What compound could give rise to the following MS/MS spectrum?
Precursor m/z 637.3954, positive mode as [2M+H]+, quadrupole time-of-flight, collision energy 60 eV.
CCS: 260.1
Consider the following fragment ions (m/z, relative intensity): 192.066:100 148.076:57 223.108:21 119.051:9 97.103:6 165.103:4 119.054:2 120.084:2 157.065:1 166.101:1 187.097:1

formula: C18H26N2O3
smiles: CNC(=O)c1cccc(CNC(=O)COC2CCCCC2C)c1
